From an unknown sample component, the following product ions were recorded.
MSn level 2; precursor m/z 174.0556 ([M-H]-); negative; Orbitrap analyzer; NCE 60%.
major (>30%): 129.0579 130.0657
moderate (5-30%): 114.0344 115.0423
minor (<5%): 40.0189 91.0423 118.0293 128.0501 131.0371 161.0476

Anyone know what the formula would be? C10H9NO2. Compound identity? 6-Methyl-1H-indole-2-carboxylic acid. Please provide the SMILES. Cc1ccc2cc(C(=O)O)[nH]c2c1.
